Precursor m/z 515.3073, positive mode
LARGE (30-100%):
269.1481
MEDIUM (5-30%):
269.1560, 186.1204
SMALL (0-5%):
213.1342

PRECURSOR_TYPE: [2M+Na]+. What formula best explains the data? C12H18N6. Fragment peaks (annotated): 269.1481 C12H18N6Na+. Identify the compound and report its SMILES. CC1CCCC(Nc2ccc3nnnn3n2)C1C. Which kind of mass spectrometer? Bruker timsTOF Pro 2. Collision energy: 20 eV. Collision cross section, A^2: 260.1.
